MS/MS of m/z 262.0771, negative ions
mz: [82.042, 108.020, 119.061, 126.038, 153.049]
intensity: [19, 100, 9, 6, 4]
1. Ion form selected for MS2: [M-H]-
2. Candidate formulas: C11H19ClNO2P (+0.7 ppm), C11H13N5OS (+1.1 ppm), C8H11F2N5O3 (+5.2 ppm), C12H14N3O2P (+7.7 ppm); 19 CHNOPSFCl formulas within 10 ppm
3. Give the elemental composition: C11H13N5OS
4. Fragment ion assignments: 153.049 C7H9N2S-, 126.038 C6H8NS-, 108.020 C4H2N3O-, 82.042 C3H4N3-
5. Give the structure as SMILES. O=C(Nc1ccn[nH]1)Nc1nc2c(s1)CCCC2
6. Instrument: Bruker timsTOF Pro 2
7. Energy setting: 60 eV
8. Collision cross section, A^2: 160.5
